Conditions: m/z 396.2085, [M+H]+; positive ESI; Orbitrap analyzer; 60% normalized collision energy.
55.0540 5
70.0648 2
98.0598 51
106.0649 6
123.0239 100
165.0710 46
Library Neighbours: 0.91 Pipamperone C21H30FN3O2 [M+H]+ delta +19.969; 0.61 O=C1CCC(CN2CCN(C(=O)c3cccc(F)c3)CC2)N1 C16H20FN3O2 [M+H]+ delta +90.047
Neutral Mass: 395.2009
Candidate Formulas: C24H30NO2P (-0.5 ppm), C23H26FN3O2 (+0.8 ppm), C16H34N3O4PS (+1.2 ppm), C15H27F6N3O2 (+1.2 ppm), C16H23F2N9O (+4.7 ppm); 34 CHNOPSFCl formulas within 5 ppm
Formula: C23H26FN3O2
Fragments: 165.0710 C10H10FO+, 123.0239 C7H4FO+, 98.0598 C5H8NO+
Smiles: O=C(CCCN1CCC2(CC1)C(=O)NCN2c1ccccc1)c1ccc(F)cc1
Name: spiperone
